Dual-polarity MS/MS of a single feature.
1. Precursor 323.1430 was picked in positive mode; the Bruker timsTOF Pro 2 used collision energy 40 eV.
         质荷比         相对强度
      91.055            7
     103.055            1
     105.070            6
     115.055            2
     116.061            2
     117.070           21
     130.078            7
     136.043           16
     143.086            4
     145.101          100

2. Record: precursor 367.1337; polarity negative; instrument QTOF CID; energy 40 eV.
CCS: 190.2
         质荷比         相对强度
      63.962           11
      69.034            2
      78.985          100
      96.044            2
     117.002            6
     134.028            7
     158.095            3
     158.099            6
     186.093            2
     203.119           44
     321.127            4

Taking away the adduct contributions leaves 322.1357 from 323.1430 as [M+H]+; 322.1355 from 367.1337 as [M+HCOO]-.
Best-fit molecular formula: C16H22N2O3S. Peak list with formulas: from the [M+HCOO]- precursor, 203.119 C12H15N2O-; 134.028 C4H8NO2S-; 117.002 C4H5O2S-; 78.985 CH3O2S-; 63.962 O2S-. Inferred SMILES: O=C(NC1CCS(=O)(=O)C1)NC1CCCCc2ccccc21.
